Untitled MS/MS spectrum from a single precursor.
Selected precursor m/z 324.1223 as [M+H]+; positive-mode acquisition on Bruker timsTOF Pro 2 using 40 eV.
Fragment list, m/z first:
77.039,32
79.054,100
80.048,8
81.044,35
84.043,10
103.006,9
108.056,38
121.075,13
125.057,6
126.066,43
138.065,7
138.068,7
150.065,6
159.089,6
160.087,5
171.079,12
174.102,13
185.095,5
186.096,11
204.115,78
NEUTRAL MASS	323.1149
PRECURSOR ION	C14H19ClN5O2+
FORMULA	C14H18ClN5O2
GROUPS	alcohol; aniline nitrogen; pyrazole; pyrimidine; aryl chloride
SMILES	OCc1ccnc(NC2CC(Cn3cc(Cl)cn3)CC2O)n1
